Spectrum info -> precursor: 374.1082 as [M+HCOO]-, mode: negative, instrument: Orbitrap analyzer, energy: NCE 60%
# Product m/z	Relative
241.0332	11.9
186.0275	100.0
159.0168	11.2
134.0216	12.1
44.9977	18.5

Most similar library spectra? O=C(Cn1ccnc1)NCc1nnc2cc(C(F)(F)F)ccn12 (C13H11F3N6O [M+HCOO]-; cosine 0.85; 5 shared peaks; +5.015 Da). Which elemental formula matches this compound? C13H14F3N5O2. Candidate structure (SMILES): O=C(NCc1nnc2cc(C(F)(F)F)ccn12)N1CCOCC1.
